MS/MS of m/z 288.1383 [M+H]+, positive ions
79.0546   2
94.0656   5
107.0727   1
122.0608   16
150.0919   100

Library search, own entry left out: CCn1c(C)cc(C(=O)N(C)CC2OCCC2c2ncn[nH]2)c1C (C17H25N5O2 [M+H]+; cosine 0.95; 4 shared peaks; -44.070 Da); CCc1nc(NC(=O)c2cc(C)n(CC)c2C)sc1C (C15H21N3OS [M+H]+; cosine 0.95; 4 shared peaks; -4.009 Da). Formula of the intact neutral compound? C12H21N3O3S. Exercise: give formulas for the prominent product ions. 150.0919 C9H12NO+, 122.0608 C7H8NO+, 94.0656 C6H8N+. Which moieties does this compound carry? amide, sulfonamide. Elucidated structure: CCn1c(C)cc(C(=O)NCC(C)S(N)(=O)=O)c1C. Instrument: Bruker timsTOF Pro 2. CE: 20/40/60 eV combined. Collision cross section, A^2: 165.9.
